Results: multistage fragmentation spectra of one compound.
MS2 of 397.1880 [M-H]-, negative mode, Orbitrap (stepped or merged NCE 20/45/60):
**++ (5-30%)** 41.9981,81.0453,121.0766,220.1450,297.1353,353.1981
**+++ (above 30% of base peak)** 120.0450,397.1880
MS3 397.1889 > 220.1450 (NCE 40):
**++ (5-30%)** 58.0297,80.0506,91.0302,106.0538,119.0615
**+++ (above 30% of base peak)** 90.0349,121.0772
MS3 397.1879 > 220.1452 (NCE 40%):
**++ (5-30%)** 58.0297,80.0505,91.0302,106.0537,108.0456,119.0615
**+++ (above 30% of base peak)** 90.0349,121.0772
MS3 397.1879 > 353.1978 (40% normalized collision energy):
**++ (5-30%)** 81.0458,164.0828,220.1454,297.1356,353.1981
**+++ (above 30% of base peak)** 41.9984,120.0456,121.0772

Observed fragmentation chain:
C21H25N4O4- -(C9H7NO3)-> C12H18N3O-
C21H25N4O4- -(C9H7NO3)-> C12H18N3O-
C21H25N4O4- -(CO2)-> C20H25N4O2-
- Based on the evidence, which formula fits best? C21H26N4O4
- Can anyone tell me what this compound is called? rac-3-({[(2R,3S)-1-tert-butyl-2-(1-methyl-1H-pyrazol-4-yl)-5-oxopyrrolidin-3-yl]methyl}carbamoyl)benzoic acid
- SMILES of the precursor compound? N1(C(C)(C)C)C(=O)CC(CNC(=O)c2cccc(C(=O)O)c2)C1c1cnn(C)c1
